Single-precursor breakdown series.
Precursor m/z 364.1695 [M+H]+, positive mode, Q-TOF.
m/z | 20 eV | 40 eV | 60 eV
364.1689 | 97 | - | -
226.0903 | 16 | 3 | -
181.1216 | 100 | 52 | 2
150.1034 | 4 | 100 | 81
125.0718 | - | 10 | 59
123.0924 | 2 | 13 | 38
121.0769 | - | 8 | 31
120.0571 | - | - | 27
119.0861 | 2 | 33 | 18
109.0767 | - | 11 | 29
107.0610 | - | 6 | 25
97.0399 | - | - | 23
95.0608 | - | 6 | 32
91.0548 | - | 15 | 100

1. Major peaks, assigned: 226.0903 C11H16NO2S+, 150.1034 C8H12N3+, 125.0718 C6H9N2O+, 123.0924 C7H11N2+, 121.0769 C7H9N2+, 120.0571 C6H6N3+, 119.0861 C9H11+, 109.0767 C6H9N2+
2. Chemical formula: C18H25N3O3S
3. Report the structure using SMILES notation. CCn1cc(C2CN(S(=O)(=O)c3cccc(C(C)C)c3)CCO2)cn1
